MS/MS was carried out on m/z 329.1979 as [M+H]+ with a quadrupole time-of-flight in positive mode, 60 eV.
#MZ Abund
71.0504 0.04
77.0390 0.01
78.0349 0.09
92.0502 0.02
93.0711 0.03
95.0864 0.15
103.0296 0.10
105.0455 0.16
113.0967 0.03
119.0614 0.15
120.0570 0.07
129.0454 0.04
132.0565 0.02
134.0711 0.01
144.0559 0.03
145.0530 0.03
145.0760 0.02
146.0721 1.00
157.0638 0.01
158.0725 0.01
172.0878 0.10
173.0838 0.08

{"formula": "C18H24N4O2", "name": "2-[4-(2-ethyloxane-3-carbonyl)piperazin-1-yl]pyridine-3-carbonitrile", "smiles": "CCC1OCCCC1C(=O)N1CCN(c2ncccc2C#N)CC1"}
